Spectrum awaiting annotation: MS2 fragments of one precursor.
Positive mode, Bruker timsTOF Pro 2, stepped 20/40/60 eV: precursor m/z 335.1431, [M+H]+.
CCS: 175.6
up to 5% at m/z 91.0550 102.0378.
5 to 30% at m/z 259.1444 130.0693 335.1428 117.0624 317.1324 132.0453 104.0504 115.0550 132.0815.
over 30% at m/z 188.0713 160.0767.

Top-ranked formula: C17H22N2O3S
functional_groups: amide, lactam, benzene ring
Predicted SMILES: CC1(C)CN(C(=O)c2cccc(N3CCCC3=O)c2)CCS1=O
